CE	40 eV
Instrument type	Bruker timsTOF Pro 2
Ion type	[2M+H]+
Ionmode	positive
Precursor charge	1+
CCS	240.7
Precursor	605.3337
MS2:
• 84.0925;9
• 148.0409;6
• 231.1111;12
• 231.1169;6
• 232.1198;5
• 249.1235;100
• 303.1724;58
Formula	C17H22N2O3
Smiles	c1c(C(N)=O)cccc1C(=O)N1CCCC(OCC2CC2)C1
